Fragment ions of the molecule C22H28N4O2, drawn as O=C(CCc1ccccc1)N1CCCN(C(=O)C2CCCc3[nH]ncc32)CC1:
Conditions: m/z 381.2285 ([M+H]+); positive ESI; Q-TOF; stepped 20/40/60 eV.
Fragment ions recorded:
(121.0761, 1000) C7H9N2+, (381.2288, 796) C22H29N4O2+, (233.1654, 286) C14H21N2O+, (101.1073, 273) C5H13N2+, (249.1718, 151) C13H21N4O+, (105.0696, 88) C8H9+, (94.0651, 73) C6H8N+, (190.1227, 58) C12H16NO+
Ion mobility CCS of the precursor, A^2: 184.3
